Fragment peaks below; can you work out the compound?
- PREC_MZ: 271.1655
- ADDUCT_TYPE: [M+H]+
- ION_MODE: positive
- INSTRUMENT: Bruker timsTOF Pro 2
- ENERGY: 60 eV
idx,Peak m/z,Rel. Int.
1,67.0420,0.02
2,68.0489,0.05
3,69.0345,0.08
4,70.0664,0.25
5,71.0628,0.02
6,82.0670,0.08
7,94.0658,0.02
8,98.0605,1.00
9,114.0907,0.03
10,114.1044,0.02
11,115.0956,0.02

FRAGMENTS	98.0605 C5H8NO+, 82.0670 C5H8N+, 70.0664 C4H8N+, 69.0345 C4H5O+, 68.0489 C4H6N+
FORMULA	C13H22N2O4
RDBE	4
NAME	1-{2-[(2S,4R)-4-methoxy-2-(methoxymethyl)pyrrolidin-1-yl]-2-oxoethyl}pyrrolidin-2-one
SMILES	COCC1CC(OC)CN1C(=O)CN1CCCC1=O
